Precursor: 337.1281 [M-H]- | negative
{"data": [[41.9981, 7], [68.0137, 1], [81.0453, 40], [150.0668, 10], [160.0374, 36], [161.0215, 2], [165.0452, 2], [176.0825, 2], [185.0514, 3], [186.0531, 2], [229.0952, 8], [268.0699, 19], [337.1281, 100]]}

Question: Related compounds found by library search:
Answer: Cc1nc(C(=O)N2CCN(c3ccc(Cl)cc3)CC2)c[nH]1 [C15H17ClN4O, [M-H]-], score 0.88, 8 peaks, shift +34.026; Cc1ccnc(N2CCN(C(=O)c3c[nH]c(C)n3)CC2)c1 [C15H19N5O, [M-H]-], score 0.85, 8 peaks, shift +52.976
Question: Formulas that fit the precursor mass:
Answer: C16H17F3N4O (-0.2 ppm), C14H14N10O (+0.5 ppm), C15H21F3O5 (+3.8 ppm), C13H23F5O2S (+4.4 ppm); 29 CHNOPSFCl formulas within 5 ppm
Question: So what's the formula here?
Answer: C16H17F3N4O
Question: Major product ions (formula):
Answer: 160.0374 C7H5F3N-; 150.0668 C7H8N3O-; 81.0453 C4H5N2-
Question: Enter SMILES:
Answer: c1ccc(C(F)(F)F)cc1N1CCN(C(=O)c2cnc(C)[nH]2)CC1
Question: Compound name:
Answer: 1-(2-methyl-1H-imidazole-4-carbonyl)-4-[3-(trifluoromethyl)phenyl]piperazine
Question: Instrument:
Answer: Orbitrap ID-X
Question: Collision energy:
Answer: NCE 20/45/60 merged
